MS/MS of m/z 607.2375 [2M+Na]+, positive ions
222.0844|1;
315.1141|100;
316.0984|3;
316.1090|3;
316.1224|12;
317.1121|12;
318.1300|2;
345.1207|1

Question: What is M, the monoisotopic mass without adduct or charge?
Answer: 292.1245
Question: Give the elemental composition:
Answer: C15H20N2O2S
Question: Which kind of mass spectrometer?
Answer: Bruker timsTOF Pro 2
Question: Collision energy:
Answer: 20 eV
Question: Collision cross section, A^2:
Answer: 236.4
